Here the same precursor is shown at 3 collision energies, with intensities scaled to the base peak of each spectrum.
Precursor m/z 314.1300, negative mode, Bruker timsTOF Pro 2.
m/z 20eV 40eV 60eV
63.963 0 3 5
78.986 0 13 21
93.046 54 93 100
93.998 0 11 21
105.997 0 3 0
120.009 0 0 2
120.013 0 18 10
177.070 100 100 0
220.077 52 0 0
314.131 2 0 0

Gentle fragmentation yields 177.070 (C6H13N2O2S-) as the main ion, while stronger fragmentation makes 93.046 (C5H5N2-) the main ion.
Q: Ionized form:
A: [M-H]-
Q: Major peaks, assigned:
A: 220.077 C7H14N3O3S-; 177.070 C6H13N2O2S-; 120.013 C3H6NO2S-; 93.998 CH4NO2S-; 93.046 C5H5N2-; 78.986 CH3O2S-
Q: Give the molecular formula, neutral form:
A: C12H21N5O3S
Q: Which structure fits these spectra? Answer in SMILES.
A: CC(NC(=O)N1CCCN(S(C)(=O)=O)CC1)c1cn[nH]c1
